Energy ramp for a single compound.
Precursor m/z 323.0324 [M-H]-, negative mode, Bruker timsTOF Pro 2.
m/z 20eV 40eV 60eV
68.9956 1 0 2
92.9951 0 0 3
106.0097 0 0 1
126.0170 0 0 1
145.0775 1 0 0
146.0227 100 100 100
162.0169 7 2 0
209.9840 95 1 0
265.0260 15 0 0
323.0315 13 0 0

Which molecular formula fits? C11H11F3N2O4S. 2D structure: OC(=O)CN(CC=C)S(=O)(=O)c1cccnc1C(F)(F)F.
